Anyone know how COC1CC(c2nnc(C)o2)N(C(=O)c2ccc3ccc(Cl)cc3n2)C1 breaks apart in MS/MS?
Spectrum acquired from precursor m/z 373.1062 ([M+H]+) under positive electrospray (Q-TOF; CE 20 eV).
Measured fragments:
m/z 162.0110=10[C9H5ClN+] 190.0061=18[C10H5ClNO+] 257.0484=2[C14H10ClN2O+] 263.0589=3[C13H12ClN2O2+] 274.0388=3 289.0745=100[C15H14ClN2O2+] 373.1068=72[C18H18ClN4O3+].
CCS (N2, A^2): 183.6
